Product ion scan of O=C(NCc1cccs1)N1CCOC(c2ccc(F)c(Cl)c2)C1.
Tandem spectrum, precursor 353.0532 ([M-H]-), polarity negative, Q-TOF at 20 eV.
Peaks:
158.0566; 23 | 158.0614; 21 | 171.0021; 328 | 184.0334; 230 | 194.0369; 110 | 194.0423; 26 | 214.0443; 999 | 353.0592; 30
